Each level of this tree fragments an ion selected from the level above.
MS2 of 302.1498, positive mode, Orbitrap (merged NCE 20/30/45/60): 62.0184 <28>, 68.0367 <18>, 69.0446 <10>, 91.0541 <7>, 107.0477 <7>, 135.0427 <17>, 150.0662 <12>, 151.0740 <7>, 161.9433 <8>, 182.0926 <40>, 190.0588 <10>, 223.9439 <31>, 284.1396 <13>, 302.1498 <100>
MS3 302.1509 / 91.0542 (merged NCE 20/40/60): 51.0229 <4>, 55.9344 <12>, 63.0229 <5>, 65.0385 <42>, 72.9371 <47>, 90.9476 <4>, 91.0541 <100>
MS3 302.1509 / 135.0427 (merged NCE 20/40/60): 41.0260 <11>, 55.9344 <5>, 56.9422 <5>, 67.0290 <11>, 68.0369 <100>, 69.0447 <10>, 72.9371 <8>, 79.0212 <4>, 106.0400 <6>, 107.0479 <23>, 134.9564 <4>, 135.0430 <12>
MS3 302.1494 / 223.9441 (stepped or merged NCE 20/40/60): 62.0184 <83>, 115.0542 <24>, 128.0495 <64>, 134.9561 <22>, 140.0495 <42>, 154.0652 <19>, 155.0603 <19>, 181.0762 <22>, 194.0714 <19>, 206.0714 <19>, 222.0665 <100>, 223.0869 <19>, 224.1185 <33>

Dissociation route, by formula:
C16H20N3O3+, minus C9H13N3O3 gives C7H7+
C16H20N3O3+, minus C10H15O2 gives C6H5N3O+
{"adduct": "[M+H]+", "formula": "C16H19N3O3", "smiles": "COCc1nc(OC)cc(N2CC(O)(c3ccccc3)C2)n1"}
